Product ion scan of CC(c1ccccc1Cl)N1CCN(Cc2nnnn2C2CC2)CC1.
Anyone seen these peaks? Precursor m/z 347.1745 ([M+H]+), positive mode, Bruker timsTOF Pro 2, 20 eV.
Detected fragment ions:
- big peaks, >30%: 347.175 [C17H24ClN6+],237.116 [C13H18ClN2+]
- mid-size peaks, 5-30%: 209.151 [C9H17N6+],139.031 [C8H8Cl+],99.092 [C5H11N2+]
